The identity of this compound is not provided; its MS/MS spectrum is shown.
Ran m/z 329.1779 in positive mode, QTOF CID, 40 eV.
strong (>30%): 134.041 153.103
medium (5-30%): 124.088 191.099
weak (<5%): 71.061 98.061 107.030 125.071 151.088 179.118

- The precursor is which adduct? [M+H]+
- Based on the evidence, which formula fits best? C18H21FN4O
- Annotated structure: C1CCC(c2nnc(CC)o2)C(C)N1Cc1ccc(F)c(C#N)c1
